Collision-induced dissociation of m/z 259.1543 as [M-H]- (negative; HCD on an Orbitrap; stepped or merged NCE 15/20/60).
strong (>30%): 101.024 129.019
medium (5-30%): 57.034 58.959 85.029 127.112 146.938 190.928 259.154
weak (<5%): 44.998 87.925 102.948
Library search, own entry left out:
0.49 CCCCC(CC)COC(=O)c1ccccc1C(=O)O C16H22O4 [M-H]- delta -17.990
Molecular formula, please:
C13H24O5
Annotate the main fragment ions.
129.019 C5H5O4-, 127.112 C8H15O-, 101.024 C4H5O3-, 85.029 C4H5O2-, 57.034 C3H5O-
Best-matching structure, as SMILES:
CCCCCCCCOC(=O)C(O)CCC(=O)O
